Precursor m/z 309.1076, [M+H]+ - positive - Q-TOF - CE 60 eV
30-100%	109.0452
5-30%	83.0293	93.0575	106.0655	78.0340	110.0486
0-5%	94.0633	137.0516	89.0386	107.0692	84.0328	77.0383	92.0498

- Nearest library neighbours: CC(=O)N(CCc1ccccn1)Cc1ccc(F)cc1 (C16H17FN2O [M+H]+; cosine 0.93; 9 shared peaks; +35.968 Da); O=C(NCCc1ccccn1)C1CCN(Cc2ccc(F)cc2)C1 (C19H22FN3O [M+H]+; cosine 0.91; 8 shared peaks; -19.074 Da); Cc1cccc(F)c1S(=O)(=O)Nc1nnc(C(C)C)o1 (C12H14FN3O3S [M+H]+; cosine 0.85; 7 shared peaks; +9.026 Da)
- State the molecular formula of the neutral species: C15H17FN2O2S
- Write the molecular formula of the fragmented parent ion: C15H18FN2O2S+
- Give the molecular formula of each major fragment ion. 109.0452 C7H6F+, 106.0655 C7H8N+, 93.0575 C6H7N+, 78.0340 C5H4N+
- Sum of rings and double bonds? 8
- Elucidated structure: Cc1cc(S(=O)(=O)N(C)CCc2ccccn2)ccc1F
- Which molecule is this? 4-fluoro-N,3-dimethyl-N-[2-(pyridin-2-yl)ethyl]benzene-1-sulfonamide
